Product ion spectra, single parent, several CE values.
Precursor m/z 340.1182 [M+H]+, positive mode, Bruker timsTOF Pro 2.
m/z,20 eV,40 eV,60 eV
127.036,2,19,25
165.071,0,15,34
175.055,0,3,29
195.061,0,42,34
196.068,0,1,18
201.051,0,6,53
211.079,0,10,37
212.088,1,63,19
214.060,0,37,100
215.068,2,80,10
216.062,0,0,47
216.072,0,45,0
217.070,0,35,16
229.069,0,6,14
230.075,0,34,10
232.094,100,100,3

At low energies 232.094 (C14H12F2N+) dominates the spectrum; 214.060 (C14H8F2+) does so at high energies.
FORMULA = C17H19F2NO2S
SMILES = CC(C)S(=O)(=O)Cc1cccc(NCc2ccc(F)c(F)c2)c1
